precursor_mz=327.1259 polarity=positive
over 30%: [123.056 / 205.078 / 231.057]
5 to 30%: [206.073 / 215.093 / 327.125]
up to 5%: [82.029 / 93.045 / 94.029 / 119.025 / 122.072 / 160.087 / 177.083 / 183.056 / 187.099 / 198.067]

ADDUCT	[M+H]+
NEUTRAL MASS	326.1179
FORMULA	C17H15FN4O2
GROUPS	amide, benzene ring, pyridine, pyrazole, aryl fluoride
NAME	N-[6-(3-fluorophenoxy)pyridin-3-yl]-1,5-dimethyl-1H-pyrazole-4-carboxamide
SMILES	Cc1c(C(=O)Nc2ccc(Oc3cccc(F)c3)nc2)cnn1C
INSTRUMENT	Bruker timsTOF Pro 2
COLLISION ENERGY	40 eV
CCS	182.2
